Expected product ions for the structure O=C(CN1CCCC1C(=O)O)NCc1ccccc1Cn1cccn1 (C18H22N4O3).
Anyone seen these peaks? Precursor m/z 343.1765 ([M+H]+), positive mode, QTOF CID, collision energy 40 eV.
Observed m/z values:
Tall, >30%: 100.0763, 110.0607, 128.0713
Medium, 5-30%: 70.0662, 82.0662, 84.0818, 105.0704, 120.0814, 171.0923
Short, <5%: 229.1344
